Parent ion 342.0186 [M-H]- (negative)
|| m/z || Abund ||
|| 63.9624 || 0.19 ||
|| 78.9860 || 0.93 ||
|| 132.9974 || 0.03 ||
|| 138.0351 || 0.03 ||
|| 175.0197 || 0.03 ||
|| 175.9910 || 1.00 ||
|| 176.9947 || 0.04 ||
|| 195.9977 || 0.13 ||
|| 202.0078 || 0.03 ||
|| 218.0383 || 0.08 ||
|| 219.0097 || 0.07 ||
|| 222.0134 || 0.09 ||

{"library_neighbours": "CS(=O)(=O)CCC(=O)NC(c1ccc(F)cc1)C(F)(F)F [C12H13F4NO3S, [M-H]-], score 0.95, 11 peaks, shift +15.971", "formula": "C12H13ClF3NO3S", "fragments": "132.9974 C4H5O3S-; 78.9860 CH3O2S-; 63.9624 O2S-", "groups": "amide, sulfone, benzene ring, trifluoromethyl, aryl chloride", "smiles": "CS(=O)(=O)CCC(=O)NC(c1ccc(Cl)cc1)C(F)(F)F", "name": "N-[1-(4-chlorophenyl)-2,2,2-trifluoroethyl]-3-methanesulfonylpropanamide", "instrument": "Bruker timsTOF Pro 2", "collision_energy": "40 eV", "ccs": "168.5"}
